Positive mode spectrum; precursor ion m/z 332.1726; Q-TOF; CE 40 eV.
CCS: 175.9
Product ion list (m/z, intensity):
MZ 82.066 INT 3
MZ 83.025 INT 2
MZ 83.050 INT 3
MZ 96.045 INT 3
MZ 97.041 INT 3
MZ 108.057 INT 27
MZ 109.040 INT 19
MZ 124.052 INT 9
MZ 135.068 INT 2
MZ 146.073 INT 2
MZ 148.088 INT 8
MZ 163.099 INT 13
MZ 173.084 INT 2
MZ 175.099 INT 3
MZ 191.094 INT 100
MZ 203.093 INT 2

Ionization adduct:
[M+H]+
Neutral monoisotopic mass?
331.1644
Which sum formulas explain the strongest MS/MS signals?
191.094 C9H11N4O+; 163.099 C8H11N4+; 109.040 C5H5N2O+; 108.057 C5H6N3+; 97.041 C4H5N2O+; 82.066 C5H8N+
What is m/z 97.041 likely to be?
C4H5N2O+
Formula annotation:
C16H21N5O3
Annotated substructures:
amide; imidazole
Structure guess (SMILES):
c1nc(-c2nnc(C3(C)CN(C(=O)C4(CC)COC4)C3)o2)cn1C
